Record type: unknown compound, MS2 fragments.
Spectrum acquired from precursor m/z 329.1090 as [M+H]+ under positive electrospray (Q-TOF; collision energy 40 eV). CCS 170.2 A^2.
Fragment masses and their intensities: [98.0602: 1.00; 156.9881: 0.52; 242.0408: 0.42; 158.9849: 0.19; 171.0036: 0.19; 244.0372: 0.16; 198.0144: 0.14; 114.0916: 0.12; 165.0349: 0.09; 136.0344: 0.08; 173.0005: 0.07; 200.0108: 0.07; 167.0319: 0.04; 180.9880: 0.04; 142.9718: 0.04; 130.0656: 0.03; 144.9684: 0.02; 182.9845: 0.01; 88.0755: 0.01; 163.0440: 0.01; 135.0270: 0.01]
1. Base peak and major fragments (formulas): 242.0408 C11H13ClNOS+, 198.0144 C9H9ClNS+, 171.0036 C8H8ClS+, 156.9881 C7H6ClS+, 98.0602 C5H8NO+
2. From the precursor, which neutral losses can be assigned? C4H9NO (morpholine) to 242.0408
3. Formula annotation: C15H21ClN2O2S
4. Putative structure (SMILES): O=C(CCSc1ccccc1Cl)NCCN1CCOCC1
